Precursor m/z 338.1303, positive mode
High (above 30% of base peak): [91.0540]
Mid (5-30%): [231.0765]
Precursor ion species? [M+H]+. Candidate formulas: C12H16FN9S (-0.9 ppm), C19H16FN3O2 (+1.1 ppm), C16H17F2N3O3 (-2.3 ppm), C16H20ClF4N (+2.9 ppm), C9H22F2N3O6P (+4.7 ppm); 32 CHNOPSFCl formulas within 5 ppm. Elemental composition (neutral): C19H16FN3O2. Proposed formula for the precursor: C19H17FN3O2+. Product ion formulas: 91.0540 C7H7+. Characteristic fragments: 91.0540 = benzyl/tropylium. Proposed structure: c1cccc(Cn2nc(C(=O)N(C)c3ccc(F)cc3)ccc2=O)c1. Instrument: Orbitrap ID-X. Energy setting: NCE 30%.
